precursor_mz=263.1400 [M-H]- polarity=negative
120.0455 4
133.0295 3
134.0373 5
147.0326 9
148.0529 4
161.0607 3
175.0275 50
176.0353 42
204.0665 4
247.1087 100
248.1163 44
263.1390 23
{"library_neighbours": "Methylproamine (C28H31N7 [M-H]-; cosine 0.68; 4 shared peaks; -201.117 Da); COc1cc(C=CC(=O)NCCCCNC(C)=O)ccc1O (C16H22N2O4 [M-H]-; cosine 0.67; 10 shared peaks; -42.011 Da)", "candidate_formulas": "C14H20N2O3 (-0.4 ppm), C8H21N6O2P (+3.5 ppm), C11H21FN2O4 (-4.8 ppm); 6 CHNOPSFCl formulas within 5 ppm", "formula": "C14H20N2O3", "neutral_losses": "CH3 (a methyl radical) to 248.1163", "class": "Phenylpropanoids and polyketides > Cinnamic acids and derivatives", "smiles": "COc1cc(C=CC(=O)NCCCCN)ccc1O", "name": "Feruloylputrescine", "instrument": "Orbitrap ID-X, MSn scans merged into one pseudo-MS2", "collision_energy": "merged NCE 20/30/40/60"}
